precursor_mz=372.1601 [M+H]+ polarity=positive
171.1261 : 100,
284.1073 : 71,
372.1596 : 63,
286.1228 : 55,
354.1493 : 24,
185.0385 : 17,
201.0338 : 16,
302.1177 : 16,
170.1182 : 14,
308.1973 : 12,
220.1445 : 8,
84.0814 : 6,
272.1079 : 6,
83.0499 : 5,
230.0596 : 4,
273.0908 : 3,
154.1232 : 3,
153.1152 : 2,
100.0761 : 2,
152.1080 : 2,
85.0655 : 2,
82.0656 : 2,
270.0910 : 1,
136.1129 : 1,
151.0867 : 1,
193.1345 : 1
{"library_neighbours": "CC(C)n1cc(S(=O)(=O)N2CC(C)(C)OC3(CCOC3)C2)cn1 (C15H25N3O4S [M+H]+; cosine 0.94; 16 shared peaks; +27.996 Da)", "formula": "C16H25N3O5S", "rdbe": "6", "smiles": "CC1(C)CN(S(=O)(=O)c2cnn(C3CCOC3)c2)CC2(CCOC2)O1", "instrument": "Bruker timsTOF Pro 2", "collision_energy": "20 eV", "ccs": "186.0"}
